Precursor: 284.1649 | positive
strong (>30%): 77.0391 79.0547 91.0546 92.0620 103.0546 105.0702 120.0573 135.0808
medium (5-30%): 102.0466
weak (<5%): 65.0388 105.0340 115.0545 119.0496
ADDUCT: [M+H]+
CANDIDATE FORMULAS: C18H21NO2 (+1.4 ppm), C13H24F3NS (-1.9 ppm), C8H19F2N7O2 (+2.8 ppm), C8H22FN7OS (-5.1 ppm); 18 CHNOPSFCl formulas within 10 ppm
FORMULA: C18H21NO2
FRAGMENTS: 135.0808 C9H11O+, 120.0573 C8H8O+, 105.0702 C8H9+, 103.0546 C8H7+, 92.0620 C7H8+, 91.0546 C7H7+, 79.0547 C6H7+, 77.0391 C6H5+
SMILES: COc1cc(CNC2COc3ccccc3C2)ccc1C
INSTRUMENT: Bruker timsTOF Pro 2
COLLISION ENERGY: 60 eV
CCS: 172.8
